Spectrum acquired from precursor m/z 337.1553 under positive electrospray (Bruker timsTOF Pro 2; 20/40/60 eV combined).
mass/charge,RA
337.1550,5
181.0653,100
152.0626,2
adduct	[M+H]+
neutral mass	336.1474
candidate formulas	C13H20N8OS (-0.2 ppm), C11H22FN6O3P (+1.5 ppm), C20H20N2O3 (+1.9 ppm), C8H20F4N8S (+3.7 ppm), C15H21ClN6O (+4.4 ppm); 52 CHNOPSFCl formulas within 10 ppm
formula	C20H20N2O3
smiles	c1ccc2c(c1)Oc1ccccc1C2C(=O)N1CCC(C(N)=O)CC1
